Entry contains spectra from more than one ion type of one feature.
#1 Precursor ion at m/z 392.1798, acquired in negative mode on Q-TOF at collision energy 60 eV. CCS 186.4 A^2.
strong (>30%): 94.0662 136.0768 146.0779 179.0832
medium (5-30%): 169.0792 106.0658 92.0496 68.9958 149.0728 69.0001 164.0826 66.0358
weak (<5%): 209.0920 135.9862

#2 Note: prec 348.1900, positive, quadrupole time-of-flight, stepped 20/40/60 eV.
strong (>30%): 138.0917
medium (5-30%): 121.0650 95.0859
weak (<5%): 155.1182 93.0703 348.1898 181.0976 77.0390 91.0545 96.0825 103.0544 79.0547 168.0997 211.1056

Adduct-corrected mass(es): 347.1816 from 392.1798 as [M+HCOO]-; 347.1827 from 348.1900 as [M+H]+.
Write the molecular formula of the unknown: C16H24F3N3O2. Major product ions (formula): from the [M+HCOO]- precursor, 146.0779 C7H10F2N-, 136.0768 C8H10NO-, 106.0658 C7H8N-, 94.0662 C6H8N-, 92.0496 C6H6N-. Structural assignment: O=C1CC2(NC(=O)NC(C3CCCC3)C(F)(F)F)CCCCC2N1. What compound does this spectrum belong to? rac-3-[(3aR,7aS)-2-oxo-octahydro-1H-indol-3a-yl]-1-(1-cyclopentyl-2,2,2-trifluoroethyl)urea.
